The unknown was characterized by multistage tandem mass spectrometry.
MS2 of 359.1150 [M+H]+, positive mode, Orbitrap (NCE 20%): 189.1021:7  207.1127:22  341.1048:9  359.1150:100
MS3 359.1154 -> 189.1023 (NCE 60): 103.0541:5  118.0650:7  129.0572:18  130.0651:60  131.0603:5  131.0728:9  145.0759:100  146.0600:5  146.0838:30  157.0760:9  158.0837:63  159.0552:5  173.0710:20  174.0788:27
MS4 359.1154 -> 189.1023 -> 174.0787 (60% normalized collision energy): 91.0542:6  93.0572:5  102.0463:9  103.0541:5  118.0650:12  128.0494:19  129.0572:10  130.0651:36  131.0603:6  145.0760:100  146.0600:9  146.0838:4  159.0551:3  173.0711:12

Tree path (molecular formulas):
C19H20ClN2O3+ -(C8H7ClO2)-> C11H13N2O+ -(CH3)-> C10H10N2O+
Formula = C19H19ClN2O3
Smiles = COc1ccc(NC(=O)Cc2ccc(Cl)cc2)cc1N1CCCC1=O
